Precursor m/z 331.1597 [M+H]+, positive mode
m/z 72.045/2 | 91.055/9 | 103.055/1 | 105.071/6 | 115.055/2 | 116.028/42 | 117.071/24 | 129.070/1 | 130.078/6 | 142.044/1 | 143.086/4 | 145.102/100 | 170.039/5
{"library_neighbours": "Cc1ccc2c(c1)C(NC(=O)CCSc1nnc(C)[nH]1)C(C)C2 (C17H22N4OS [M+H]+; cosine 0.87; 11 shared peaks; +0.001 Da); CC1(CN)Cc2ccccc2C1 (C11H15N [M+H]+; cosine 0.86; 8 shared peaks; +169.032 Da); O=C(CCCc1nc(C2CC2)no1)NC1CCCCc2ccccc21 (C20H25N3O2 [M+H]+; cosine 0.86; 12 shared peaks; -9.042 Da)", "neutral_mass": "330.1514", "candidate_formulas": "C13H25ClF2N2O3 (+0.7 ppm), C17H22N4OS (+3.0 ppm), C14H20F2N4O3 (+6.3 ppm), C10H23FN4O7 (-8.0 ppm); 45 CHNOPSFCl formulas within 10 ppm", "formula": "C17H22N4OS", "fragments": "145.102 C11H13+, 117.071 C9H9+, 116.028 C3H6N3S+, 105.071 C8H9+, 91.055 C7H7+", "diagnostic_ions": "91.055 = benzyl/tropylium", "rdbe": "9", "smiles": "Cc1nnc(SCCC(=O)NC2CCCCc3ccccc32)[nH]1", "instrument": "Bruker timsTOF Pro 2", "collision_energy": "40 eV", "ccs": "177.1"}
